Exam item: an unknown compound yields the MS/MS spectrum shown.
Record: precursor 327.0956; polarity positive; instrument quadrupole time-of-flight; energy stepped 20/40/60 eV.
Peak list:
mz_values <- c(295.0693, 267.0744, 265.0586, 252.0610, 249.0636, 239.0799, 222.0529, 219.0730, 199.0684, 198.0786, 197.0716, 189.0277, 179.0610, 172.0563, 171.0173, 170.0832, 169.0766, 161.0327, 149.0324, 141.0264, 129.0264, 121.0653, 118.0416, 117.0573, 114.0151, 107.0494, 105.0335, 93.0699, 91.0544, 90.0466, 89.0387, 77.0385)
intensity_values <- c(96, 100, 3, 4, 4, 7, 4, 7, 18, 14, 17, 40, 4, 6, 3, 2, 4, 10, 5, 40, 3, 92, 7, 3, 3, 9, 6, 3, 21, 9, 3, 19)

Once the [M+H]+ adduct is accounted for, M = 327.0956 - 1.0073 = 326.0883 Da.
Mass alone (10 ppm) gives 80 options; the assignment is C15H13F3N2O3, error +1.5 ppm, RDBE 9.
Subformula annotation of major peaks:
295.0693 C14H10F3N2O2+, loss of methanol (CH4O)
267.0744 C13H10F3N2O+, loss of C2H4O2
198.0786 C12H10N2O+, loss of C3H4F3O2
189.0277 C7H4F3N2O+, loss of C8H10O2
161.0327 C6H4F3N2+, loss of C9H10O3
141.0264 C6H3F2N2+, loss of C9H11FO3
121.0653 C8H9O+, loss of C7H5F3N2O2
91.0544 C7H7+, loss of C8H7F3N2O3; benzyl/tropylium
77.0385 C6H5+, loss of C9H9F3N2O3; phenyl
The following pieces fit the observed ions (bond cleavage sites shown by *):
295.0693 *C(C(=O)Nc1cc(C(F)(F)F)c[nH]c1=O)c1ccccc1
121.0653 *C(OC)c1ccccc1
91.0544 *C(*)c1ccccc1
77.0385 *c1ccccc1
Output: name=2-methoxy-N-[2-oxo-5-(trifluoromethyl)-1,2-dihydropyridin-3-yl]-2-phenylacetamide; formula=C15H13F3N2O3; smiles=C(F)(F)(F)c1c[nH]c(=O)c(NC(=O)C(OC)c2ccccc2)c1
